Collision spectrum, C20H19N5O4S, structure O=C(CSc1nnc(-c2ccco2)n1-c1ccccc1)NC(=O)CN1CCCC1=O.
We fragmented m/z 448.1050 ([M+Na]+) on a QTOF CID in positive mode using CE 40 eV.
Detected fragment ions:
mz,intensity
324.041,44
323.059,64
306.032,100
305.048,52
266.037,10
265.031,15
237.033,33
234.065,40
166.048,22
165.063,14
148.037,15
Ion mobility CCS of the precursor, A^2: 200.3
